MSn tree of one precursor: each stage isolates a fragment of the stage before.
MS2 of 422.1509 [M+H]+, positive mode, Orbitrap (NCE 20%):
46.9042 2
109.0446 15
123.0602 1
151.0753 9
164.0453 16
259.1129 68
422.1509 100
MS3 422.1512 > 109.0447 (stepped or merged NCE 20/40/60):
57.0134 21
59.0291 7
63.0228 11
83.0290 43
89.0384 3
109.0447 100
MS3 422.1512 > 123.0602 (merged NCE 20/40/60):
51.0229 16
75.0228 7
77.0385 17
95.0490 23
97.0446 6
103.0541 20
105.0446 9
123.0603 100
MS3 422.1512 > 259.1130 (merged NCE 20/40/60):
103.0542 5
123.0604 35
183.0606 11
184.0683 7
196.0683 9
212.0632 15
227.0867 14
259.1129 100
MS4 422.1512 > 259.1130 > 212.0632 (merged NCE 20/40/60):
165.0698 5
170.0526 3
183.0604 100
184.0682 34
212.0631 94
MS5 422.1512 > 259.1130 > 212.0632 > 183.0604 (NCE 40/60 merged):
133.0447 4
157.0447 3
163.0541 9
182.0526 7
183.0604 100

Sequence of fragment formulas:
C23H21FN3O4+ -(C16H15N3O4)-> C7H6F+
1. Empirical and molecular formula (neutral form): C23H20FN3O4
2. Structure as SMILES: COc1cc(Cn2c(=O)n(Cc3ccc(F)cc3)c(=O)c3ncccc32)cc(OC)c1
